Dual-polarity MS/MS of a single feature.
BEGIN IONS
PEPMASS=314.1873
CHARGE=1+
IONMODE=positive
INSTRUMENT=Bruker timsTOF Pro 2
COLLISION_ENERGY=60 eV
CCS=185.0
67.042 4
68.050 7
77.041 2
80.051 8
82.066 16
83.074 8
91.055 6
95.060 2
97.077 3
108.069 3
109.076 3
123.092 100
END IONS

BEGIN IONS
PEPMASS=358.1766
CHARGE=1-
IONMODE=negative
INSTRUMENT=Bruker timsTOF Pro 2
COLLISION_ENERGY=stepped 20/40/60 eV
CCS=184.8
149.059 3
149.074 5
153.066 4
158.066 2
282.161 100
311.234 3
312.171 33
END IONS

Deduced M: 313.1800 from 314.1873 as [M+H]+, 313.1784 from 358.1766 as [M+HCOO]-.
FORMULA	C18H23N3O2
FRAGMENTS	from the [M+HCOO]- precursor, 312.171 C18H22N3O2-, 282.161 C17H20N3O-
SMILES	Cc1n[nH]c(C)c1C(C)C(=O)N1CC(CO)(c2ccccc2)C1
